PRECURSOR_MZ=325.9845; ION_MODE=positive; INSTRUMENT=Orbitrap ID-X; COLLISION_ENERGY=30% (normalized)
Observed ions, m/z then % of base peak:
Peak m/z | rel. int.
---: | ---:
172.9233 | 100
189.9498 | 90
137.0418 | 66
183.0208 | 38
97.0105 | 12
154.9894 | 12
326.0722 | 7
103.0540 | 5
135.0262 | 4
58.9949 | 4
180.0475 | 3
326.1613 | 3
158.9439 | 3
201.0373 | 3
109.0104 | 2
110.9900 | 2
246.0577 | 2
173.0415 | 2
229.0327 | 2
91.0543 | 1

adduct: [M+H]+
formula: C13H12BrNO2S
smiles: O=C(NCC1(c2ccsc2)CC1)c1ccc(Br)o1
